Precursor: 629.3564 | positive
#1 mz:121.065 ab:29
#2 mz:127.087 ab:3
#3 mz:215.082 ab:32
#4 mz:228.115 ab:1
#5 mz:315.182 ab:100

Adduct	[2M+H]+
Formula	C17H22N4O2
Fragments	315.182 C17H23N4O2+; 215.082 C12H11N2O2+; 121.065 C8H9O+
Diagnostic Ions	121.065 = methoxybenzyl
Smiles	COc1ccc(Cn2cc(C(=O)N3CCC(CN)C3)cn2)cc1
Instrument	Bruker timsTOF Pro 2
Collision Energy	40 eV
Ccs	243.7
